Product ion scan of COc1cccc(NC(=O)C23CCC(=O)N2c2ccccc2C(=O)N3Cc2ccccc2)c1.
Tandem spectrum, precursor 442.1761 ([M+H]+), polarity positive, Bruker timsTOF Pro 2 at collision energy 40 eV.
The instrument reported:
91.055, 100;
120.046, 20;
160.076, 3;
173.072, 13;
186.056, 13;
188.072, 41;
201.067, 56;
242.045, 3;
278.118, 10;
279.116, 4;
291.114, 23;
302.069, 6;
306.103, 4;
307.109, 32;
317.093, 47;
335.105, 19
CCS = 206.2
